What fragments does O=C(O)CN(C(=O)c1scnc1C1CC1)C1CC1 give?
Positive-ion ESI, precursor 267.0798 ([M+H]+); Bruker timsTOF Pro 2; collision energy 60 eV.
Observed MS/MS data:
68.9804=3% C3HS+ / 80.0505=14% C5H6N+ / 97.0116=100% / 123.0146=4% C6H5NS+
124.0228=9% C6H6NS+ / 134.0064=2% C7H4NS+
CCS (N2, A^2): 157.3
